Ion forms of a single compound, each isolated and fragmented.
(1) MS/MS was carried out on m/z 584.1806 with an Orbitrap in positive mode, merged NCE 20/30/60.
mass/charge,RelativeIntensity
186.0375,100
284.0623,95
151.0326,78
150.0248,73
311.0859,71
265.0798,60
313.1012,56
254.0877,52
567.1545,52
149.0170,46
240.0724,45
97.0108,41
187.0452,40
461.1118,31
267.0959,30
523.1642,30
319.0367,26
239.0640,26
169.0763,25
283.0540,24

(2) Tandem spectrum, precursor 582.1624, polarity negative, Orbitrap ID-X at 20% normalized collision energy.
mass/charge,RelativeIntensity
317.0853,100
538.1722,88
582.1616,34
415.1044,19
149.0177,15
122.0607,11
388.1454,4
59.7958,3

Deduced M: 583.1733 from 584.1806 as [M+H]+, 583.1697 from 582.1624 as [M-H]-.
- Top-ranked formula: C31H29N5O3S2
- Assigned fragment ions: from the [M-H]- precursor, 538.1722 C30H28N5OS2-, 415.1044 C23H19N4S2-, 149.0177 C7H5N2S-, 122.0607 C7H8NO-
- Any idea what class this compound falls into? Tetralins
- Best-matching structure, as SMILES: NCc1ccc(OCCCc2sc(-c3ccc4c(c3)C(=NNc3nc5ccccc5s3)CCC4)nc2C(=O)O)cc1
